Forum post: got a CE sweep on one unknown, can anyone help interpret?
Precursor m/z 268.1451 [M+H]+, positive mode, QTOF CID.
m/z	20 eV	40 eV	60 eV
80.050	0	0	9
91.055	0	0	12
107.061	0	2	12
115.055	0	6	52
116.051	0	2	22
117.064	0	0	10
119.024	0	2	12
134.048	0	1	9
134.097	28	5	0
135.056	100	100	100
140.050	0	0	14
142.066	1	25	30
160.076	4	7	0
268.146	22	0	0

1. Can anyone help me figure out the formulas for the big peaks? 142.066 C10H8N+, 140.050 C10H6N+, 135.056 C7H7N2O+, 134.097 C9H12N+, 119.024 C6H3N2O+, 116.051 C8H6N+, 115.055 C9H7+, 107.061 C6H7N2+
2. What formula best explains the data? C16H17N3O
3. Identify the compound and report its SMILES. Cc1cnccc1NC(=O)N1CCc2ccccc2C1
